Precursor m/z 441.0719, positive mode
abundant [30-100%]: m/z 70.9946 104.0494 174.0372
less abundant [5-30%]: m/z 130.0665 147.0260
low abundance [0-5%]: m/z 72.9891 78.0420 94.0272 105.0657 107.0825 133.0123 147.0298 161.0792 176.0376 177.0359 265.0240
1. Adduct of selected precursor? [M+Na]+
2. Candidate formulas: C20H19FN2O3S2 (+1.4 ppm), C19H15F5O5 (-3.1 ppm), C16H28Cl2O4S2 (+5.0 ppm), C10H21ClF2N2O11 (+5.9 ppm); 269 CHNOPSFCl formulas within 10 ppm
3. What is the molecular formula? C20H19FN2O3S2
4. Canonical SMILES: CN(Cc1ccccc1F)C(=O)CS(=O)(=O)Cc1csc(-c2ccccc2)n1
5. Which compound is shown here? N-[(2-fluorophenyl)methyl]-N-methyl-2-[(2-phenyl-1,3-thiazol-4-yl)methanesulfonyl]acetamide
6. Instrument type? Bruker timsTOF Pro 2
7. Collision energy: 60 eV
8. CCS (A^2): 198.7
